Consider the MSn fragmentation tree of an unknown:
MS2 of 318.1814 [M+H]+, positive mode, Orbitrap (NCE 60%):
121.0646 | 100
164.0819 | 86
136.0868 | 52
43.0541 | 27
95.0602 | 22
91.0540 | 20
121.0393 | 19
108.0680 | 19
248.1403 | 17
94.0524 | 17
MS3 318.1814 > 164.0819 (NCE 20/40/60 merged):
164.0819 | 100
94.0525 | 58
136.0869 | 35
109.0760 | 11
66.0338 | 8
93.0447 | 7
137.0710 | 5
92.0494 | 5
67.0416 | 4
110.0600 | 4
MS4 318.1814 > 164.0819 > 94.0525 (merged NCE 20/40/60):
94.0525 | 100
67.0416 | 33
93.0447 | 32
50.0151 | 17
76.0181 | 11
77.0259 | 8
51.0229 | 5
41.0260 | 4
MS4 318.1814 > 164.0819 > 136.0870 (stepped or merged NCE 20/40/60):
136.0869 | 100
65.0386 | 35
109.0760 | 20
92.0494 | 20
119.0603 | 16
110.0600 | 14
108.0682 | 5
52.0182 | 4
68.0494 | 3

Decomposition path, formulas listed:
C17H24N3O3+ -(C9H14O2)-> C8H10N3O+ -(C3H4NO)-> C5H6N2+
C17H24N3O3+ -(C9H14O2)-> C8H10N3O+ -(CO)-> C7H10N3+
Formula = C17H23N3O3
Smiles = c1c(C(=O)N2CCOCC2C2CC2)ccnc1NC(=O)C(C)C
